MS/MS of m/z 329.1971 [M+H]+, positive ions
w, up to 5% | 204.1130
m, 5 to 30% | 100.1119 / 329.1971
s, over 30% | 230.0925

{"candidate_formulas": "C18H24N4O2 (-0.3 ppm), C9H26FN8O2P (-0.7 ppm), C13H25ClN8 (+2.3 ppm), C13H27F3N4S (-3.1 ppm), C13H24F4N4O (+3.7 ppm); 16 CHNOPSFCl formulas within 5 ppm", "formula": "C18H24N4O2", "precursor_ion": "C18H25N4O2+", "smiles": "Cc1c(NC(=O)N2CCC(C)CC2)c(=O)n(-c2ccccc2)n1C", "instrument": "Orbitrap ID-X", "collision_energy": "20% (normalized)"}
